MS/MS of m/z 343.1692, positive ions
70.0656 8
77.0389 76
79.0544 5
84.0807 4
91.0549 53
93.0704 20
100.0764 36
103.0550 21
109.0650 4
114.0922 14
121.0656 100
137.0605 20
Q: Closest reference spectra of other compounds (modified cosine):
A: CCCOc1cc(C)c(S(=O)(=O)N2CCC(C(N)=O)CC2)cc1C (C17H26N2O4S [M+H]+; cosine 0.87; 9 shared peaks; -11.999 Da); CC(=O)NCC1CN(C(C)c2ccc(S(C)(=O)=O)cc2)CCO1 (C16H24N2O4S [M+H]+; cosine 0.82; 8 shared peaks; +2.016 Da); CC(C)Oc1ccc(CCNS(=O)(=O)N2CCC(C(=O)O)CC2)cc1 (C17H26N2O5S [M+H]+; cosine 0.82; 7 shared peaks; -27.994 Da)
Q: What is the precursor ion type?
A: [M+H]+
Q: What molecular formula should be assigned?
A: C16H26N2O4S
Q: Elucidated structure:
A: CCOc1cc(C)c(S(=O)(=O)NCCN2CCOCC2)cc1C
Q: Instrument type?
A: Bruker timsTOF Pro 2
Q: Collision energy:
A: 60 eV
Q: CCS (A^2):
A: 183.5
